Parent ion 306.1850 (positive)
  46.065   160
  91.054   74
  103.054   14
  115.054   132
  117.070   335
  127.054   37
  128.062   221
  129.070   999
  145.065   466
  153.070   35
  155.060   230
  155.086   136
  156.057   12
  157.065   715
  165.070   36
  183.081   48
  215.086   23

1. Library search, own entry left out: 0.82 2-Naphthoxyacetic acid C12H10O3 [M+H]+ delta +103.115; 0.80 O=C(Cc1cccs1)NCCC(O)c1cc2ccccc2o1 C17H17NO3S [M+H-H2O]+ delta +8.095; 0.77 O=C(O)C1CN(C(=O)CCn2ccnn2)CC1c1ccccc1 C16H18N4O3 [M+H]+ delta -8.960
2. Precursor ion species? [M+H]+
3. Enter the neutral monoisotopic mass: 305.1780
4. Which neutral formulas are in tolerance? C13H24F5NO (-0.3 ppm), C21H23NO (-0.8 ppm), C16H23F4N (+3.5 ppm), C14H20FN7 (+4.3 ppm); 9 CHNOPSFCl formulas within 5 ppm
5. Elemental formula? C21H23NO
6. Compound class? Naphthalenes
7. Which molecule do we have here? Dapoxetine
8. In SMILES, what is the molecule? c1ccc(C(CCOc2cccc3ccccc23)N(C)C)cc1
9. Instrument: Orbitrap ID-X
10. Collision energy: 60% (normalized)
